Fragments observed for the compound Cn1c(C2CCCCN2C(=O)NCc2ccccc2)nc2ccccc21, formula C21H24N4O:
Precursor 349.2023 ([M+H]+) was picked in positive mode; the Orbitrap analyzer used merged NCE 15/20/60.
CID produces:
#1 84.0803[34%] [C5H10N+]
#2 133.0756[100%] [C8H9N2+]
#3 216.1495[100%] [C13H18N3+]
#4 242.1287[3%] [C14H16N3O+]
#5 349.2022[10%] [C21H25N4O+]
